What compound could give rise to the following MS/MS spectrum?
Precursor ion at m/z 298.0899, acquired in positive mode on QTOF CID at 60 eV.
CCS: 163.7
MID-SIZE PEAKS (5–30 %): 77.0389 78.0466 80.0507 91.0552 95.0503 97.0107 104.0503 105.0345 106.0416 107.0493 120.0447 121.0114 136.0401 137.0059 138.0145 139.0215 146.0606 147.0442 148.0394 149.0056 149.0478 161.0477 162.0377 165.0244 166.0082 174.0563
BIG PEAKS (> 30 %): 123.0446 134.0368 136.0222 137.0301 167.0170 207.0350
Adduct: [M+H]+
Formula: C17H15NO2S
Smiles: Oc1ccc(-c2csc(CCc3ccccc3)n2)c(O)c1
